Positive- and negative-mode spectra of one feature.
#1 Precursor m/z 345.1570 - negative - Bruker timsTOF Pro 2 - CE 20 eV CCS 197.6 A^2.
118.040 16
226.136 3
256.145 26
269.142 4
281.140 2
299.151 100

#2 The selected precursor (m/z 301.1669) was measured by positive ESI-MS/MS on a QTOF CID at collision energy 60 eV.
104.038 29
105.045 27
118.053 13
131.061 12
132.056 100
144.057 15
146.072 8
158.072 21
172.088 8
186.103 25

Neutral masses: 300.1588 from 345.1570 as [M+HCOO]-, 300.1596 from 301.1669 as [M+H]+.
Formula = C16H20N4O2
Fragments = from the [M+HCOO]- precursor, 299.151 C16H19N4O2-; 269.142 C15H17N4O-; 256.145 C15H18N3O-; 226.136 C14H16N3-; 118.040 C6H4N3-
Name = (2R,3S)-2-[1-(2-cyanopyridin-4-yl)piperidin-4-yl]oxolane-3-carboxamide
Smiles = C(N)(=O)C1CCOC1C1CCN(c2ccnc(C#N)c2)CC1
